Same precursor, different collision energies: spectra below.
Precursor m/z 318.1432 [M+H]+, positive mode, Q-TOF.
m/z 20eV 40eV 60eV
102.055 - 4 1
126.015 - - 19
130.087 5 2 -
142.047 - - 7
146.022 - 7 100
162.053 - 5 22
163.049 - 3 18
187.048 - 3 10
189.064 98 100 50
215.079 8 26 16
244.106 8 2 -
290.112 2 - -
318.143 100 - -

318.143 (C14H19F3N3O2+) rules the low-energy spectrum, and 146.022 (C6H3F3N+) rules the high-energy one.
Fragments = 215.079 C10H10F3N2+; 189.064 C8H8F3N2+; 187.048 C8H6F3N2+; 146.022 C6H3F3N+; 126.015 C6H2F2N+
Formula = C14H18F3N3O2
Smiles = C1CN(c2ccc(C(F)(F)F)cn2)CCN1CC(=O)OCC
